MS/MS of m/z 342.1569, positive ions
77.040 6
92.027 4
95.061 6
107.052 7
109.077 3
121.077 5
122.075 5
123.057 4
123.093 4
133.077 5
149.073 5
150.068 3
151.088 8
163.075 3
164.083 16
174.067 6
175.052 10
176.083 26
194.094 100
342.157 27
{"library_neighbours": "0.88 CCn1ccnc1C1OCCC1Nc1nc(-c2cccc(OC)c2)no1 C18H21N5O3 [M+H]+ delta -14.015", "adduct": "[M+H]+", "formula": "C17H19N5O3", "precursor_ion": "C17H20N5O3+", "fragments": "176.083 C9H10N3O+; 175.052 C9H7N2O2+; 164.083 C8H10N3O+", "groups": "methoxy; benzene ring; imidazole", "smiles": "COc1cccc(-c2noc(NC3CCOC3c3nccn3C)n2)c1", "name": "3-(3-methoxyphenyl)-N-[(2S,3S)-2-(1-methyl-1H-imidazol-2-yl)oxolan-3-yl]-1,2,4-oxadiazol-5-amine", "instrument": "Bruker timsTOF Pro 2", "collision_energy": "20/40/60 eV combined", "ccs": "180.4"}
